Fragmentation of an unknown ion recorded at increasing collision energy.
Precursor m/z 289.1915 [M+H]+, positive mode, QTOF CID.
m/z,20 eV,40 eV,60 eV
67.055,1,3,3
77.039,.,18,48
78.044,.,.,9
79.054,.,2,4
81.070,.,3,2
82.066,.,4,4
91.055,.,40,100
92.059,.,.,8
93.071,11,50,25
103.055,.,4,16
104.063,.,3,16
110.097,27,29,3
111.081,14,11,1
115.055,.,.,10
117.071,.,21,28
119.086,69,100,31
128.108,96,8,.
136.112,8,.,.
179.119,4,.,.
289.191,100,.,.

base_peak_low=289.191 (C17H25N2O2+); base_peak_high=91.055 (C7H7+)
Top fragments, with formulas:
128.108 C7H14NO+; 119.086 C9H11+; 117.071 C9H9+; 115.055 C9H7+; 111.081 C7H11O+; 110.097 C7H12N+; 104.063 C8H8+; 103.055 C8H7+
Assigned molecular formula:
C17H24N2O2
Output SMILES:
C(C)c1ccccc1CNC(=O)NCC1CC2CCC1O2
